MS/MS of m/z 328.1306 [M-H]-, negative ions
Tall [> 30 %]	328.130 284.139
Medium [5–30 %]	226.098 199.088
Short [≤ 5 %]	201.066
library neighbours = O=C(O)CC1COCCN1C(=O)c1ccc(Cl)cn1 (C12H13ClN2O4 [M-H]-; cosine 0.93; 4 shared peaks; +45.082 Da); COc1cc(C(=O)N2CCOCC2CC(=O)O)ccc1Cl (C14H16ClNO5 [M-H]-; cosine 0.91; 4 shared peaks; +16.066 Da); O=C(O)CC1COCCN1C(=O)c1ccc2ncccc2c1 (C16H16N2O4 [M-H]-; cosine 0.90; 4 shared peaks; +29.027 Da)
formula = C17H19N3O4
precursor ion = C17H18N3O4-
neutral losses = CO2 (carbon dioxide) to 284.139
smiles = Cc1cnn(-c2ccc(C(=O)N3CCOCC3CC(=O)O)cc2)c1
instrument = Bruker timsTOF Pro 2
collision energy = 20 eV
ccs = 200.8
